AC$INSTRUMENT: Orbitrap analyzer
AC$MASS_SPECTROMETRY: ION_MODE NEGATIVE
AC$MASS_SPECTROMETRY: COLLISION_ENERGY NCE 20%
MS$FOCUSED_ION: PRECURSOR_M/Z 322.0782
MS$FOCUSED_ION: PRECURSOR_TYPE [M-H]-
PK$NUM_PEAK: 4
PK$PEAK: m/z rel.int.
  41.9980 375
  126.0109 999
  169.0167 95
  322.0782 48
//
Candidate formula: C15H18ClN3OS
Can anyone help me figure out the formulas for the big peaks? 169.0167 C7H6ClN2O-; 126.0109 C6H5ClN-; 41.9980 CNO-
Which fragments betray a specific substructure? 41.9980 = cyanate
Deduced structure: CN(C)C(CNC(=O)Nc1ccc(Cl)cc1)c1cccs1
